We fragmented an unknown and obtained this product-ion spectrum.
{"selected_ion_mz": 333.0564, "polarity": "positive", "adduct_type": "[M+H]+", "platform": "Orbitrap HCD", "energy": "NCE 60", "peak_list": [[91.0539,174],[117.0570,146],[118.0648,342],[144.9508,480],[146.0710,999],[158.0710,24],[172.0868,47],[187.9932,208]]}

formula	C15H13ClN4OS
smiles	O=C(NCCn1ccc(-c2ccncc2)n1)c1ccc(Cl)s1
